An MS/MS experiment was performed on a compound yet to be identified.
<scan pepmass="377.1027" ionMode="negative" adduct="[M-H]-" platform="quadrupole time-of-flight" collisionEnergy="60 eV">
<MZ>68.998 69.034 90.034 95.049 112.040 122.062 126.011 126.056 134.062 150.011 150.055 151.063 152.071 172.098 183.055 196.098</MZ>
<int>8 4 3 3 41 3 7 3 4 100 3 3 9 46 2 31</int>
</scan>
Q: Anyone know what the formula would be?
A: C17H19ClN4O4
Q: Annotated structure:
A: O=C(O)CCN(CC1CCCO1)C(=O)c1cn(-c2ccccc2Cl)nn1
